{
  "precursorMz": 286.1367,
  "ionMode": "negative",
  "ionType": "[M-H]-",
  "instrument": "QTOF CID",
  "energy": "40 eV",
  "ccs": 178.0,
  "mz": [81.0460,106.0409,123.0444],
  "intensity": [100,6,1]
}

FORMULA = C16H18FN3O
FRAGMENTS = 106.0409 C5H4N3-; 81.0460 C4H5N2-
GROUPS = amide; benzene ring; pyrazole; aryl fluoride
SMILES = Cc1cc(C(NC(=O)c2cn[nH]c2C)C2CC2)ccc1F
